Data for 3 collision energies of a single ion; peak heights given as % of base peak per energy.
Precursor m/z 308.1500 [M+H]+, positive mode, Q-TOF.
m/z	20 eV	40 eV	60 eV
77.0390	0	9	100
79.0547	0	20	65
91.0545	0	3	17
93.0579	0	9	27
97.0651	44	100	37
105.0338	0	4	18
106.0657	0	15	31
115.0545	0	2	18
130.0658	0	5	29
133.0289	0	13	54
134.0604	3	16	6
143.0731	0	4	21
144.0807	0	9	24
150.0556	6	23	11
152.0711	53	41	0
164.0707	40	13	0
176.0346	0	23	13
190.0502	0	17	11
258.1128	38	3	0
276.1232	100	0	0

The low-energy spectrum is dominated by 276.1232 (C15H18NO4+), the high-energy spectrum by 77.0390 (C6H5+).
Propose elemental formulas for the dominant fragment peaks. 276.1232 C15H18NO4+; 258.1128 C15H16NO3+; 190.0502 C10H8NO3+; 176.0346 C9H6NO3+; 164.0707 C9H10NO2+; 152.0711 C8H10NO2+; 150.0556 C8H8NO2+; 144.0807 C10H10N+
Candidate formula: C16H21NO5
2D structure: COCc1cc(NC(=O)C2CCOC(C)C2)cc(C(=O)O)c1
